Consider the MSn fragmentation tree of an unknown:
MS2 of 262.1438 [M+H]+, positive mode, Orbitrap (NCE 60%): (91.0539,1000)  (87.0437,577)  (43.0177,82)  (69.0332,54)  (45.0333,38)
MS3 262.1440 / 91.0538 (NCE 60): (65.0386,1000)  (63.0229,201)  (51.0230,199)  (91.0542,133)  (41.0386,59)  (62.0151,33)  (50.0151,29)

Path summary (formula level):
C15H20NO3+, minus C8H13NO3 gives C7H7+
Give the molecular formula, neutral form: C15H19NO3
Structure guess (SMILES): CC1(C2(C(=O)NCc3ccccc3)CC2)OCCO1
